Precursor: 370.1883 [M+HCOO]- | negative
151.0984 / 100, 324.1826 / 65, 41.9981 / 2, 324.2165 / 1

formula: C18H23N5O
fragments: 324.1826 C18H22N5O-; 151.0984 C7H11N4-
neutral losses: CH2O2 (formic acid from the adduct) to 324.1826
groups: urea, benzene ring
smiles: Cc1cc(NC(=O)NC2Cc3ccccc3C2C)c(N(C)C)nn1
instrument: Orbitrap ID-X
collision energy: NCE 20%
